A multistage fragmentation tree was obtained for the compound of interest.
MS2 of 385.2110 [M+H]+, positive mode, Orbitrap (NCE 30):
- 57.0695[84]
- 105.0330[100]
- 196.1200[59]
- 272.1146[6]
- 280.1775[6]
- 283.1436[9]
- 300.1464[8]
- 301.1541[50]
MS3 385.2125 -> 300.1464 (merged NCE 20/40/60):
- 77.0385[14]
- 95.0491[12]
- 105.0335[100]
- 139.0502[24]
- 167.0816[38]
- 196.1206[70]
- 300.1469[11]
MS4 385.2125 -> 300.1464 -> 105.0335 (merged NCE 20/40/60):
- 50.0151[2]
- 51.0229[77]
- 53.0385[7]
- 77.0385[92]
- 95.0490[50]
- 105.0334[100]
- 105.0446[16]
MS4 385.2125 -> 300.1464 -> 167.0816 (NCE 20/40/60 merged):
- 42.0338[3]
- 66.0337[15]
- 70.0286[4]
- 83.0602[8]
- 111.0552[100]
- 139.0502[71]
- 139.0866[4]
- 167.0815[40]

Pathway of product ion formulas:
C22H29N2O4+ -(C5H9O)-> C17H20N2O3+ -(C10H15N2O2)-> C7H5O+
Based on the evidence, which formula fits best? C22H28N2O4
Elucidated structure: CCOc1cc(NC(=O)C(C)(C)C)c(OCC)cc1NC(=O)c1ccccc1
